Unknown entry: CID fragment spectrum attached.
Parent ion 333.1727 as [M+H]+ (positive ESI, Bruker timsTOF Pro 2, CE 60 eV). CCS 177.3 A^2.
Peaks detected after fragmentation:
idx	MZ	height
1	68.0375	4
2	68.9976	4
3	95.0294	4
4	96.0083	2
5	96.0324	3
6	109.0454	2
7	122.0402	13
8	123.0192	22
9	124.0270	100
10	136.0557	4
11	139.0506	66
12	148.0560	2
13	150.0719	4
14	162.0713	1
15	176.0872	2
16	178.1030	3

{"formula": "C17H21FN4O2", "groups": "amide; methoxy; aniline nitrogen; benzene ring; piperidine; pyrazole; aryl fluoride", "smiles": "COc1c(C(=O)NC2CCCN(c3ccccc3F)C2)cnn1C"}
